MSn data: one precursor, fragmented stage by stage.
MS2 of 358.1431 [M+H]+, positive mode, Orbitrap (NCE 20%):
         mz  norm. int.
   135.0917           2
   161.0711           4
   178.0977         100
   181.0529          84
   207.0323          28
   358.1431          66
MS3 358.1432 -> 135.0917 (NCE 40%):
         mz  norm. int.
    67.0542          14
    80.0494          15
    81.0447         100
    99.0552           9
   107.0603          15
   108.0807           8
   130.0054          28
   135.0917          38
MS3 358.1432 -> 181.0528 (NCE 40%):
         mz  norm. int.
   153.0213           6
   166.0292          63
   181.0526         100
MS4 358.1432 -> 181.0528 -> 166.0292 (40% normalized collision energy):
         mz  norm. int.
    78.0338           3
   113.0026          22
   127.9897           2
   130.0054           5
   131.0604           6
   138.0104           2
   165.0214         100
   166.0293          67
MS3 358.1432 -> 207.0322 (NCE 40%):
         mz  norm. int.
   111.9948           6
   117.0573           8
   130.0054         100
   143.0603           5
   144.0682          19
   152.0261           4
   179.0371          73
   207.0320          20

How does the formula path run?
C18H21ClN5O+ -(C10H10ClN3O)-> C8H11N2+
C18H21ClN5O+ -(C9H11N3O)-> C9H10ClN2+ -(CH3)-> C8H7ClN2+
C18H21ClN5O+ -(C8H13N3)-> C10H8ClN2O+
1. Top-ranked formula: C18H20ClN5O
2. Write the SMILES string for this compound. CCc1nc2ccc(Cl)cn2c1C(=O)N1CCCC(c2ccn[nH]2)C1
